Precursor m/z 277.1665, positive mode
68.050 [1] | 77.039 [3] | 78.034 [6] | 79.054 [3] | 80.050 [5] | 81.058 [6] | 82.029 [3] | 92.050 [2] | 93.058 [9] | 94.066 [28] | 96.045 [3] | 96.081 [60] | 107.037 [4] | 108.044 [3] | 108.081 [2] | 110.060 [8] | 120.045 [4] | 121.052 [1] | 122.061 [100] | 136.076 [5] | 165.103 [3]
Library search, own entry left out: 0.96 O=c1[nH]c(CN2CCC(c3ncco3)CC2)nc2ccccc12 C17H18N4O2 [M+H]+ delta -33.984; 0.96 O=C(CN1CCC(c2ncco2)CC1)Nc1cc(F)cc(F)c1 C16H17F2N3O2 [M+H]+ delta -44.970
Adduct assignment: [M+H]+
Provide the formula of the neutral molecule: C14H20N4O2
Q: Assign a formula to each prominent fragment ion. 136.076 C8H10NO+, 122.061 C7H8NO+, 110.060 C6H8NO+, 96.081 C6H10N+, 94.066 C6H8N+, 93.058 C6H7N+, 81.058 C5H7N+, 78.034 C5H4N+
Calc. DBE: 7
Notes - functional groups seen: tertiary amine, piperidine
Structure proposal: CC(C)c1noc(CN2CCC(c3ncco3)CC2)n1
Instrument: Bruker timsTOF Pro 2
Collision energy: 60 eV
CCS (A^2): 164.3
